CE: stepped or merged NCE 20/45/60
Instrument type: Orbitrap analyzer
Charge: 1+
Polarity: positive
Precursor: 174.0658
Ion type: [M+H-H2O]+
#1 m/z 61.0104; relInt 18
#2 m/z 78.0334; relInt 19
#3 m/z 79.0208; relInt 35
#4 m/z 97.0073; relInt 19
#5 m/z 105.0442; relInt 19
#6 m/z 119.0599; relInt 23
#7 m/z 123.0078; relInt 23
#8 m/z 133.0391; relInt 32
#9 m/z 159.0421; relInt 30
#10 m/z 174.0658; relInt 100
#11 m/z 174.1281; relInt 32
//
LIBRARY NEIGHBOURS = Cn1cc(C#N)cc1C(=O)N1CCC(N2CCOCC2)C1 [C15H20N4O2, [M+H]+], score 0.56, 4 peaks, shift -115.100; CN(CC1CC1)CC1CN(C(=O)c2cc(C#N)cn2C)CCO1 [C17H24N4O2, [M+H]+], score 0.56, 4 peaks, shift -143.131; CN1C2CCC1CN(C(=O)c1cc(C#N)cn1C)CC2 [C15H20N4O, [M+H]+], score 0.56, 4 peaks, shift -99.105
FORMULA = C9H9N3O2
PRECURSOR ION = C9H8N3O+
FRAGMENTS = 159.0421 C8H5N3O+, 78.0334 C5H4N+
SMILES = Cn1cc(-c2c[nH]cc2C(=O)O)cn1
